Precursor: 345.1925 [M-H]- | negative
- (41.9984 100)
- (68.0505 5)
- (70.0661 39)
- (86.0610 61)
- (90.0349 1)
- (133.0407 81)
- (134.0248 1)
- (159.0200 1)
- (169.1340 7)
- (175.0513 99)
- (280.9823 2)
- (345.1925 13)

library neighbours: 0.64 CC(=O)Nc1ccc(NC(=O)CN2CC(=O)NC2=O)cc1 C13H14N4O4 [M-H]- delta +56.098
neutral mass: 346.2005
formula: C18H26N4O3
diagnostic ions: 41.9984 = cyanate
rdbe: 8
smiles: CC(=O)Nc1cccc(NC(=O)N2CCCN(C(=O)C(C)C)CC2)c1
instrument: Orbitrap ID-X, MSn scans merged into one pseudo-MS2
collision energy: merged NCE 20/30/40/60
